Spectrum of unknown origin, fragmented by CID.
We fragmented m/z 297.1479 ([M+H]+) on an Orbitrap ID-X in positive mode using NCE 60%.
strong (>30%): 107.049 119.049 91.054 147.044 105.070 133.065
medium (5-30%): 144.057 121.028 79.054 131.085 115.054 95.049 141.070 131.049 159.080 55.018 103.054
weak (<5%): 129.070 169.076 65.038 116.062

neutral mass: 296.1412
precursor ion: C19H21O3+
fragments: 147.044 C9H7O2+, 119.049 C8H7O+, 107.049 C7H7O+, 105.070 C8H9+, 91.054 C7H7+
diagnostic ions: 147.044 = coumaroyl acylium; 107.049 = hydroxybenzyl; 91.054 = benzyl/tropylium
formula: C19H20O3
rdbe: 10
class: Phenylpropanoids and polyketides > Diarylheptanoids > Linear diarylheptanoids
groups: ketone; phenol; benzene ring
smiles: O=C(C=Cc1ccc(O)cc1)CCCCc1ccc(O)cc1
name: 1,7-Bis(4-hydroxyphenyl)hept-1-en-3-one
